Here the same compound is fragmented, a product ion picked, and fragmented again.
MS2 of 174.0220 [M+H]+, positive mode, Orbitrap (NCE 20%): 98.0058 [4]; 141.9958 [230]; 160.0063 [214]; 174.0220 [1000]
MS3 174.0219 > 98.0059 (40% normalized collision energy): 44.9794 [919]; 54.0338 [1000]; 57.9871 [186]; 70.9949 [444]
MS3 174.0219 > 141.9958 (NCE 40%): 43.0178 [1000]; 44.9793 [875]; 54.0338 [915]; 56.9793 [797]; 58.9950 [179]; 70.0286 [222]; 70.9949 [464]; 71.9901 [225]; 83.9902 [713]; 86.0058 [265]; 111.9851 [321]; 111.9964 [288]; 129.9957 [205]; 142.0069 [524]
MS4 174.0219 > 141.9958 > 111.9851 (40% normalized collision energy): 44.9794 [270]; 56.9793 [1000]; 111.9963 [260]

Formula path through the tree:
C6H8NO3S+ -(C2H4O3)-> C4H4NS+
C6H8NO3S+ -(CH4O)-> C5H4NO2S+ -(CH2O)-> C4H2NOS+
formula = C6H7NO3S
smiles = COCc1nc(C(=O)O)cs1
